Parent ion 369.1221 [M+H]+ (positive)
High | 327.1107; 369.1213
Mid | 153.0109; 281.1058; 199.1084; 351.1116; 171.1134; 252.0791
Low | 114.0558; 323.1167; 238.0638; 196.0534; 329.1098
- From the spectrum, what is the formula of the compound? C17H21ClN2O5
- Exercise: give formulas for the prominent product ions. 351.1116 C17H20ClN2O4+; 327.1107 C15H20ClN2O4+; 281.1058 C14H18ClN2O2+; 252.0791 C13H15ClNO2+; 199.1084 C9H15N2O3+; 171.1134 C8H15N2O2+; 153.0109 C8H6ClO+; 114.0558 C5H8NO2+
- Determine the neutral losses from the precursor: H2O (water) to 351.1116; C2H2O (ketene) to 327.1107
- Molecular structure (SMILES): CC(=O)N(CC(=O)O)CC1CN(C(=O)c2ccc(Cl)c(C)c2)CCO1
- Structure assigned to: 2-(N-{[4-(4-chloro-3-methylbenzoyl)morpholin-2-yl]methyl}acetamido)acetic acid
- Which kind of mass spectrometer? Bruker timsTOF Pro 2
- Energy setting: 20 eV
- CCS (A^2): 185.5
